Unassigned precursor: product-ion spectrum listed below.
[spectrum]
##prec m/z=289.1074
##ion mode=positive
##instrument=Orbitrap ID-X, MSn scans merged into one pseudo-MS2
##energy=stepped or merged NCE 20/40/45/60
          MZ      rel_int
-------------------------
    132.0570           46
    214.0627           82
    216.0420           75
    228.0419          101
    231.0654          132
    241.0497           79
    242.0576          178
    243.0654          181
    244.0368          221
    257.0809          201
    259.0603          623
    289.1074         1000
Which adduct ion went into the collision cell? [M+H]+
Determine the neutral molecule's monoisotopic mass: 288.0998
Peak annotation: 259.0603 C14H11O5+; 257.0809 C15H13O4+; 244.0368 C13H8O5+; 243.0654 C14H11O4+; 242.0576 C14H10O4+
Parent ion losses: CH4O (methanol) to 257.0809
Proposed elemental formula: C16H16O5
Calculate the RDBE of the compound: 9
Assign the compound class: Pyranocoumarins
Does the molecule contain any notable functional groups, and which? methoxy, benzene ring
Please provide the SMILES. c1cc2c(OC)c3c(c(OC)c2oc1=O)OC(C)(C)C=C3
Which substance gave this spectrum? Racemosin
Known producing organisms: Atalantia racemosa, Atalantia ceylanica
